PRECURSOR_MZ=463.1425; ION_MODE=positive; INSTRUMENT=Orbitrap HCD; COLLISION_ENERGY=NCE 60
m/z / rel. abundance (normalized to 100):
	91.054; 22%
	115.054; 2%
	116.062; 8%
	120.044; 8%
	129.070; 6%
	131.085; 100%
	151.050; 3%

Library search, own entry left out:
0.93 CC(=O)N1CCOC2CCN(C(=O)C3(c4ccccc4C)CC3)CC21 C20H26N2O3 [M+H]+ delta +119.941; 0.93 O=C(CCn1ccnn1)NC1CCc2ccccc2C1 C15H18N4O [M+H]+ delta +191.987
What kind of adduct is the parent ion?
[M+H]+
Which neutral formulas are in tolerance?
C15H28ClFN4O7S (+0.2 ppm), C18H29F3O6S2 (-1.2 ppm), C24H22N4O4S (-2.1 ppm), C20H31Cl2F3O2S (-4.7 ppm); 167 CHNOPSFCl formulas within 5 ppm
Neutral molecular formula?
C24H22N4O4S
Give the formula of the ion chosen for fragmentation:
C24H23N4O4S+
Molecular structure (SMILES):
c1cc(C(=O)NCc2ccc3c(c2)CCC3)ccc1NS(=O)(=O)c1ccc2[nH]c(=O)[nH]c2c1
